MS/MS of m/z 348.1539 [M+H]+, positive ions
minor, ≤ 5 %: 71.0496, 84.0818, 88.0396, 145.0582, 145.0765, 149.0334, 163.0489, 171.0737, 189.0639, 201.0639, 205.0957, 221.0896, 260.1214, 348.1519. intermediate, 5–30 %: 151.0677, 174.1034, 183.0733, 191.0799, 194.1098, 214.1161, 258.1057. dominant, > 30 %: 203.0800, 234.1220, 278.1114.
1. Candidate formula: C15H20F3N3O3
2. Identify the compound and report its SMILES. CN(CC1CCc2nc(C(F)(F)F)cn2C1)C(=O)OC1CCOC1
3. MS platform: Bruker timsTOF Pro 2
4. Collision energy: 40 eV
5. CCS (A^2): 171.1
